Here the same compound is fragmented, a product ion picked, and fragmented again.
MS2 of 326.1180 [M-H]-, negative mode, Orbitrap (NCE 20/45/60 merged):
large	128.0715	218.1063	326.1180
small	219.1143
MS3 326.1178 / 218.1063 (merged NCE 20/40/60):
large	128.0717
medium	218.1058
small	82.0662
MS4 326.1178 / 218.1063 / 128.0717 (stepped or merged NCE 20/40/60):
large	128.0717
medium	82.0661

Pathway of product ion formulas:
C14H20N3O4S-, minus C2H6NO2S gives C12H14N2O2-, minus C6H4N gives C6H10NO2-
Neutral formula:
C14H21N3O4S
SMILES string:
CN(C)S(=O)(=O)Nc1cccc(OC(=O)N2CCCCC2)c1
